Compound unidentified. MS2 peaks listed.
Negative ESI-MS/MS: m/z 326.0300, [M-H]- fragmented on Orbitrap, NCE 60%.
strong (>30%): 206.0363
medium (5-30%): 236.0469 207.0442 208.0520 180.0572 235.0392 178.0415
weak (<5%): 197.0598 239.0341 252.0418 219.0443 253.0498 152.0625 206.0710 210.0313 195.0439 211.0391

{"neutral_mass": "327.0379", "precursor_ion": "C16H8NO7-", "fragments": "236.0469 C15H8O3-, 207.0442 C14H7O2-, 206.0363 C14H6O2-", "formula": "C16H9NO7", "rdbe": "13", "class": "Benzenoids > Phenanthrenes and derivatives", "groups": "carboxylic acid, phenol, nitro, benzene ring", "smiles": "O=C(O)c1cc2c(c3c1c([N+](=O)[O-])cc1ccc(O)cc13)OCO2", "name": "Aristolochic acid C"}
